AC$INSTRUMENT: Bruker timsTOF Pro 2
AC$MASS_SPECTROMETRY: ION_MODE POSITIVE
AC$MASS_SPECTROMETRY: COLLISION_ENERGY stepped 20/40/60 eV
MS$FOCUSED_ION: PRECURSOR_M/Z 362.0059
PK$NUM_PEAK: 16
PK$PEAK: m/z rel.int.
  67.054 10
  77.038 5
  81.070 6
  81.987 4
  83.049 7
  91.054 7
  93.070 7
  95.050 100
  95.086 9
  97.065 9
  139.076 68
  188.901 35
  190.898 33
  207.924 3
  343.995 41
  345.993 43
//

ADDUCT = [M+H]+
NEUTRAL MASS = 360.9983
PRECURSOR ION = C13H17BrNO4S+
NEUTRAL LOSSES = H2O (water) to 343.995
FORMULA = C13H16BrNO4S
RDBE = 6
SMILES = c1c(Br)csc1C(=O)NCC(C(=O)O)C1CCOCC1
